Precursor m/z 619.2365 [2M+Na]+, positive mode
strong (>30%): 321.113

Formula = C16H15FN4O
Precursor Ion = C32H30F2N8NaO2+
Instrument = Bruker timsTOF Pro 2
Collision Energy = 20/40/60 eV combined
Ccs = 230.6
